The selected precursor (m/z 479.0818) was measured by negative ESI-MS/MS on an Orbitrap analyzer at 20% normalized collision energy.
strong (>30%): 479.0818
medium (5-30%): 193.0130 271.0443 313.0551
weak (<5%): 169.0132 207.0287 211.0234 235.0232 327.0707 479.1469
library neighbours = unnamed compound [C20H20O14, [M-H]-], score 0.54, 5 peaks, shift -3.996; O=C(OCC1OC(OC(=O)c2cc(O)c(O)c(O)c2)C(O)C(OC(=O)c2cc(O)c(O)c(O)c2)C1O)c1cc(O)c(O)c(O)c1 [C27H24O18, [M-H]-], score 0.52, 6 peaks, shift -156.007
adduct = [M-H]-
formula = C21H20O13
class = Benzenoids / Benzene and substituted derivatives
np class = Shikimates and Phenylpropanoids; Coumarins; Isocoumarins
name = 11-o-Galloylbergenin
smiles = COc1c(O)cc2c(c1O)C1OC(COC(=O)c3cc(O)c(O)c(O)c3)C(O)C(O)C1OC2=O
reported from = Peltophorum africanum, Mallotus japonicus, Lotus japonicus and 4 more
